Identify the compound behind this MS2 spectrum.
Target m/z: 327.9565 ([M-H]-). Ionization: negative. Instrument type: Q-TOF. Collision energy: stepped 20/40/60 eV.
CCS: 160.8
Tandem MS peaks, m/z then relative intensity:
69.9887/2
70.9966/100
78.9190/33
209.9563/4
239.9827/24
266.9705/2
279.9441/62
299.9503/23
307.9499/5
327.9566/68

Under [M-H]-, neutral M equals 327.9565 + 1.0073 = 328.9638 Da.
Allowing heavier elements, C11H9BrFN3OS fits at +1.2 ppm (RDBE 8).
With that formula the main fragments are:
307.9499 C11H7BrN3OS-, loss of hydrogen fluoride (FH)
209.9563 C8H5BrNO-, loss of C3H3FN2S
78.9190 Br-, loss of C11H8FN3OS; bromide
Rough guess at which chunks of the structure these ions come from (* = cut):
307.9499 *c1c(NC(=O)c2snnc2C)ccc(Br)c1C
209.9563 *C(=O)Nc1ccc(Br)c(C)c1*
Spectrum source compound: Cc1nnsc1C(=O)Nc1ccc(Br)c(C)c1F, C11H9BrFN3OS.
